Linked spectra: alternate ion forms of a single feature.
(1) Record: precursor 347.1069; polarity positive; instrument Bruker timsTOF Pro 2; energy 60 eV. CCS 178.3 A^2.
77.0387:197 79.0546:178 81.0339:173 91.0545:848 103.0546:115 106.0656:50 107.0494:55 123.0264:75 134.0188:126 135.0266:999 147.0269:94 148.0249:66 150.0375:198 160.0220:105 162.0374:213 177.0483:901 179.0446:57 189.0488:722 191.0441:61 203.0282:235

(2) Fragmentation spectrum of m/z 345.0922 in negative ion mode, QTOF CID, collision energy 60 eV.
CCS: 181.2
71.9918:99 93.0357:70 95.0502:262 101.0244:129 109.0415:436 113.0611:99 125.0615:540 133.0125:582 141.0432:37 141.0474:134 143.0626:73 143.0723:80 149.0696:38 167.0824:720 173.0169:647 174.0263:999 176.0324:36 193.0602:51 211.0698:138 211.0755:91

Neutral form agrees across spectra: 346.0996 from 347.1069 as [M+H]+; 346.0995 from 345.0922 as [M-H]-.
Which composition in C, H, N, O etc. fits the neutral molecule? C17H18N2O4S. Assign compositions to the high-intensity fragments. from the [M+H]+ precursor, 203.0282 C10H7N2OS+; 189.0488 C10H9N2S+; 177.0483 C9H9N2S+; 162.0374 C9H8NS+; 91.0545 C7H7+. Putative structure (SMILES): O=C(O)CCC1CC(C(=O)Nc2nc(-c3ccccc3)cs2)CO1.
